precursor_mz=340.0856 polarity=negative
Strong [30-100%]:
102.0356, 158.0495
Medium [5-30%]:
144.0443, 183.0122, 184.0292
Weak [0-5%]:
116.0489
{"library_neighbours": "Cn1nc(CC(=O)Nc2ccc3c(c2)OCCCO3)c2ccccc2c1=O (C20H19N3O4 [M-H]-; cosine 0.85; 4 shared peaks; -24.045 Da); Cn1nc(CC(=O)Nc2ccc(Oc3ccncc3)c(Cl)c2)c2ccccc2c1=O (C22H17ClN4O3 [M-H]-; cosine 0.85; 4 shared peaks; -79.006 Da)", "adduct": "[M-H]-", "neutral_mass": "341.0931", "formula": "C18H16ClN3O2", "fragments": "144.0443 C9H6NO-; 116.0489 C8H6N-; 102.0356 C7H4N-", "groups": "amide; benzene ring; aryl chloride", "smiles": "Cc1ccc(NC(=O)Cc2nn(C)c(=O)c3ccccc23)cc1Cl", "name": "N-(3-chloro-4-methylphenyl)-2-(3-methyl-4-oxo-3,4-dihydrophthalazin-1-yl)acetamide", "instrument": "Bruker timsTOF Pro 2", "collision_energy": "60 eV", "ccs": "195.9"}
